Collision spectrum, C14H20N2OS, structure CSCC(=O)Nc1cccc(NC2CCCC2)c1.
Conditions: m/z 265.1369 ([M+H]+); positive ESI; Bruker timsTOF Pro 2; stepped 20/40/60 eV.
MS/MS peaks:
mass: 92.0500 108.0689 109.0768 121.0766 177.1391 197.0748 265.1376
RA: 18.8 3.6 100.0 5.6 4.5 50.7 7.4
annotation: [C6H6N+] [C6H8N2+] [C6H9N2+] [C7H9N2+] [C11H17N2+] [C9H13N2OS+] [C14H21N2OS+]
CCS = 169.3
